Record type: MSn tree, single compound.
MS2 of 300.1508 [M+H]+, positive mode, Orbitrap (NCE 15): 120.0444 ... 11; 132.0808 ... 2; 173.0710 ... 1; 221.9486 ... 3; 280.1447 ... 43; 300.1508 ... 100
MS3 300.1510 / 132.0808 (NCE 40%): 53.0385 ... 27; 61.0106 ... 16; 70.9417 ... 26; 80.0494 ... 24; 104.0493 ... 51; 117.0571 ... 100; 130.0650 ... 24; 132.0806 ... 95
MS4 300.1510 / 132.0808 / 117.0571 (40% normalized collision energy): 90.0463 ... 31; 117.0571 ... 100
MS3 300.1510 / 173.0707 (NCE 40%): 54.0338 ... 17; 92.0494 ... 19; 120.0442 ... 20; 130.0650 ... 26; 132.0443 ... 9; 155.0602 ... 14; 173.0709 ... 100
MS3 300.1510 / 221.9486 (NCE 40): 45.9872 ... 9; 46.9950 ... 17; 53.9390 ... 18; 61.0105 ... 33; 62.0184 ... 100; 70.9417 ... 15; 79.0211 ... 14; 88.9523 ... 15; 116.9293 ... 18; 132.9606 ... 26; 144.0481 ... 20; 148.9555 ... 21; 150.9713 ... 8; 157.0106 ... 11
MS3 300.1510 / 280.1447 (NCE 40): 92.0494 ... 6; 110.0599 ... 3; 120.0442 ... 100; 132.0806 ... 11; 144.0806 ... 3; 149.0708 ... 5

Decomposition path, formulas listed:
C17H19FN3O+, minus C8H9FN2O gives C9H10N+, minus CH3 gives C8H7N+
C17H19FN3O+, minus C7H10FN gives C10H9N2O+
C17H19FN3O+, minus FH gives C17H18N3O+
Q: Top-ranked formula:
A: C17H18FN3O
Q: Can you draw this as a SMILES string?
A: Cc1ccc(C(=O)N2CCC(F)(c3cccnc3)CC2)cn1
